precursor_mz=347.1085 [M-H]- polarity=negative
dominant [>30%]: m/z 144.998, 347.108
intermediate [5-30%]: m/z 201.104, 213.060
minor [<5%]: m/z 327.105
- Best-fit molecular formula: C17H18ClFN4O
- Tentative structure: O=C(NCc1cccnc1)C1CCN(c2ncc(Cl)cc2F)CC1
- Which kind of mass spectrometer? Bruker timsTOF Pro 2
- CE: stepped 20/40/60 eV
- Collision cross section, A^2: 186.6
